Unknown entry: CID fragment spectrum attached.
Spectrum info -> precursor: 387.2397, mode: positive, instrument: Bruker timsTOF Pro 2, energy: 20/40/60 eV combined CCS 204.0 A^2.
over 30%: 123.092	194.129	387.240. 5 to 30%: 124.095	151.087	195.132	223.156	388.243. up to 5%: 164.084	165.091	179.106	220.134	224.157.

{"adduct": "[M+H]+", "formula": "C21H30N4O3", "smiles": "COc1cc2c(cc1OC)CN(CCNC(=O)Cc1c(C)nn(C)c1C)CC2"}
